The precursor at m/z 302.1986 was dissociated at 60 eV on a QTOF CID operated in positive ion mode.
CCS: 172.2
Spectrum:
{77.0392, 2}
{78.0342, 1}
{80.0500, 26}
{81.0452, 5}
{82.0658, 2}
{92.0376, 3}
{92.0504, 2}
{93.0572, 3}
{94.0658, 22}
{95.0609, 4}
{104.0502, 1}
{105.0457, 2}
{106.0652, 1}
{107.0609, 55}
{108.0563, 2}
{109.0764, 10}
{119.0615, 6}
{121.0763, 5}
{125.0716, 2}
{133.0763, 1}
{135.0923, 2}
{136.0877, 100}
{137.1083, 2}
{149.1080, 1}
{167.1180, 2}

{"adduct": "[M+H]+", "neutral_mass": "301.1903", "precursor_ion": "C16H24N5O+", "fragments": "136.0877 C7H10N3+; 121.0763 C7H9N2+; 119.0615 C7H7N2+; 109.0764 C6H9N2+; 107.0609 C6H7N2+; 94.0658 C6H8N+; 81.0452 C4H5N2+; 80.0500 C5H6N+", "formula": "C16H23N5O", "rdbe": "8", "groups": "aniline nitrogen, pyrazole, pyrimidine", "smiles": "CCn1cc(C2OCCC2CNc2ncc(C)c(C)n2)cn1", "name": "rac-N-{[(2R,3S)-2-(1-ethyl-1H-pyrazol-4-yl)oxolan-3-yl]methyl}-4,5-dimethylpyrimidin-2-amine"}
